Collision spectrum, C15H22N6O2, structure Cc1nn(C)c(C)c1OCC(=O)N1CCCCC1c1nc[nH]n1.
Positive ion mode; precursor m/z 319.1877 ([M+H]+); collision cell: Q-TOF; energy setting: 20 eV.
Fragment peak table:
+++ > 30 %: 153.1142 [C7H13N4+]; 319.1885 [C15H23N6O2+] | ++ 5–30 %: 84.0816 [C5H10N+]; 98.0607 [C5H8NO+]; 125.0717 [C6H9N2O+]; 151.0987 [C7H11N4+]; 167.0823 [C8H11N2O2+]; 194.1168; 301.1774 [C15H21N6O+] | + ≤ 5 %: 96.0565 [C4H6N3+]; 149.0719 [C8H9N2O+]; 250.1623
